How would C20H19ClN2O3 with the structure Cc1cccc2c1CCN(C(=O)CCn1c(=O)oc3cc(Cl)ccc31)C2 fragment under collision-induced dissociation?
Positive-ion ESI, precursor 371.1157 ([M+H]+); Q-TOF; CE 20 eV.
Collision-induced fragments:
STRONG:
224.0116 / 371.1159
MEDIUM:
148.1130 / 182.0015 / 202.1237
CCS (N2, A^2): 191.1
